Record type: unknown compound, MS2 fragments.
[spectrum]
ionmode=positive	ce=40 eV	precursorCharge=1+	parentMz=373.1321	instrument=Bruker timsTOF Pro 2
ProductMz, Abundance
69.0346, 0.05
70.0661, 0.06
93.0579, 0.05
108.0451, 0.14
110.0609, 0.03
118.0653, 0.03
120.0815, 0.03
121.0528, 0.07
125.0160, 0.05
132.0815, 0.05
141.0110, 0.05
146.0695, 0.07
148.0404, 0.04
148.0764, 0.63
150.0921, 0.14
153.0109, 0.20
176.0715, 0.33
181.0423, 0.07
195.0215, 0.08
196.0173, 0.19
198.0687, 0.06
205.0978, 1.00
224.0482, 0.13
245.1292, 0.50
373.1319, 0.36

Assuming [M+H]+, what neutral mass results? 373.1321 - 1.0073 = 372.1248 Da.
Mass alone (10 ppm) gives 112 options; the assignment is C20H21ClN2O3, error +2.0 ppm, RDBE 11.
Formulas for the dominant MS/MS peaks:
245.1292 C14H17N2O2+, loss of C6H5ClO
224.0482 C11H11ClNO2+, loss of C9H11NO
205.0978 C11H13N2O2+, loss of C9H9ClO
195.0215 C10H8ClO2+, loss of C10H14N2O
176.0715 C10H10NO2+, loss of C10H12ClNO
153.0109 C8H6ClO+, loss of C12H16N2O2
150.0921 C9H12NO+, loss of C11H10ClNO2
148.0764 C9H10NO+, loss of C11H12ClNO2
108.0451 C6H6NO+, loss of C14H16ClNO2
Candidate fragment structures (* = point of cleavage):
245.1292 *C1CCN(C(=O)C2CCOC2c2cccnc2)C1
224.0482 *C(=O)N1CCC(Oc2ccccc2Cl)C1
176.0715 *C(=O)C1CCOC1c1cccnc1
150.0921 *C1CCOC1c1cccnc1
Taken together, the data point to O=C(C1CCOC1c1cccnc1)N1CCC(Oc2ccccc2Cl)C1 (C20H21ClN2O3).
